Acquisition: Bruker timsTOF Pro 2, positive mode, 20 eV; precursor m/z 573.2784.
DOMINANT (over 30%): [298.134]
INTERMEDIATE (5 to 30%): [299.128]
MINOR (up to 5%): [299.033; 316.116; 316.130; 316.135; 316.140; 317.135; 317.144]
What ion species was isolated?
[2M+Na]+
So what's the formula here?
C15H18FN3O
Determine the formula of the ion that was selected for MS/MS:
C30H36F2N6NaO2+
